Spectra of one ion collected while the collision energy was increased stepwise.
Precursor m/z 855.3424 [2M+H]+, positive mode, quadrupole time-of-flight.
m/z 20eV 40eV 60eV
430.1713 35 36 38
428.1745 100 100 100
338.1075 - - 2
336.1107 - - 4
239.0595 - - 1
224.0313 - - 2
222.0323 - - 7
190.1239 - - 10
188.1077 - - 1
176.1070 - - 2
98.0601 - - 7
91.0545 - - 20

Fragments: 91.0545 C7H7+
Formula: C23H26ClN3O3
Smiles: C1C(CNC(=O)c2ccc(Cl)c(N3CCCC3=O)c2)OCCN1Cc1ccccc1
Name: N-[(4-benzylmorpholin-2-yl)methyl]-4-chloro-3-(2-oxopyrrolidin-1-yl)benzamide
